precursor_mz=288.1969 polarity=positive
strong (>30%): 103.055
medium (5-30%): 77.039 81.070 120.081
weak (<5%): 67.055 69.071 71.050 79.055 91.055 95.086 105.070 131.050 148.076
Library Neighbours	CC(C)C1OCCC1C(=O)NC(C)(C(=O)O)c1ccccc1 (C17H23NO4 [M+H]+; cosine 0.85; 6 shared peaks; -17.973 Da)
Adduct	[M+H-CH3OH]+
Candidate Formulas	C16H30FNO4 (-0.2 ppm), C19H29NO3 (+3.4 ppm), C13H30N5O2P (+6.7 ppm), C12H26FN7O2 (+8.3 ppm); 10 CHNOPSFCl formulas within 10 ppm
Formula	C19H29NO3
Diagnostic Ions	77.039 = phenyl
Smiles	COC(C)(C(=O)NCC1CCCOC1C(C)C)c1ccccc1
Name	2-methoxy-2-phenyl-N-{[2-(propan-2-yl)oxan-3-yl]methyl}propanamide
Instrument	Bruker timsTOF Pro 2
Collision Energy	40 eV
